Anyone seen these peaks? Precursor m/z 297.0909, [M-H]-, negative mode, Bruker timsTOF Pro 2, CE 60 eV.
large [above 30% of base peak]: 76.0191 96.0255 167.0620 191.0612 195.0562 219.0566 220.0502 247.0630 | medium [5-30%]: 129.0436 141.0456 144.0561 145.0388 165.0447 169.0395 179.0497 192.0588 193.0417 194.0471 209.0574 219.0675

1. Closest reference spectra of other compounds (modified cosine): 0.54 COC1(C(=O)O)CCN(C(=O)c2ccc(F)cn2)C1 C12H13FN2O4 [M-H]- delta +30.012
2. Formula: C14H11FN6O
3. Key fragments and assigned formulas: 195.0562 C12H7N2O-; 96.0255 C5H3FN-; 76.0191 C5H2N-
4. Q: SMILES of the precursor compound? O=C(Nc1ccc(Cc2nnn[nH]2)cc1)c1ccncc1F
